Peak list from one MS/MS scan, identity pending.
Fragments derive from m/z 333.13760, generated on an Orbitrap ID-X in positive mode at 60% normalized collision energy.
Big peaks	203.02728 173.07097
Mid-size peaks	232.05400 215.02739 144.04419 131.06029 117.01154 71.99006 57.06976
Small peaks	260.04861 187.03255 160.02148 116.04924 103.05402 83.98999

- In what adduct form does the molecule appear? [M+H]+
- Which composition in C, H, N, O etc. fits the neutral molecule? C16H20N4O2S
- Compound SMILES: c1(SCC(=O)NC(C)(C)C)nc(=O)c(-c2ccccc2)c(N)[nH]1
